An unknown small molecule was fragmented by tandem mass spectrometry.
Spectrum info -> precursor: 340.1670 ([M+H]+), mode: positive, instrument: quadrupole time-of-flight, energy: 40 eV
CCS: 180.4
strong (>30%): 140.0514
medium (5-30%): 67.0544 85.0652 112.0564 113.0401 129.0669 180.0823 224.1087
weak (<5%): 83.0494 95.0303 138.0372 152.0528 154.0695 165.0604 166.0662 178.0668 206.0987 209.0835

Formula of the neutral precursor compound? C16H22FN3O4. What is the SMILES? CCNC(=O)NC(=O)CNc1cc(F)ccc1OCC1CCCO1.
